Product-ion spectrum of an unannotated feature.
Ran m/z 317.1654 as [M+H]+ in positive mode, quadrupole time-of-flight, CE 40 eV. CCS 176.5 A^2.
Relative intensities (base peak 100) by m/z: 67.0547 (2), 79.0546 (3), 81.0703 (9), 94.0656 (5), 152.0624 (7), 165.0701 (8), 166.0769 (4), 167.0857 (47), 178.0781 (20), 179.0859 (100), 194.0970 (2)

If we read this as [M+H]+, the neutral should be 317.1654 - 1.0073 = 316.1581 Da.
Mass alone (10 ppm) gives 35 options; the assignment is C21H20N2O, error +1.8 ppm, RDBE 13.
Major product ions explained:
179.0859 C14H11+, loss of C7H10N2O
178.0781 C14H10+, loss of C7H11N2O
167.0857 C13H11+, loss of C8H10N2O
166.0769 C13H10+, loss of C8H11N2O
165.0701 C13H9+, loss of C8H12N2O
152.0624 C12H8+, loss of C9H13N2O
94.0656 C6H8N+, loss of C15H13NO
81.0703 C6H9+, loss of C15H12N2O
79.0546 C6H7+, loss of C15H14N2O
Fragment-to-structure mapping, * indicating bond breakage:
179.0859 *Cc1ccccc1-c1ccccc1C*
178.0781 *Cc1ccccc1-c1ccccc1C*
152.0624 *c1ccccc1-c1ccccc1*
94.0656 *C1(C#N)CCCC1
Everything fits N#CC1(C(=O)N2Cc3ccccc3-c3ccccc3C2)CCCC1, a C21H20N2O molecule.
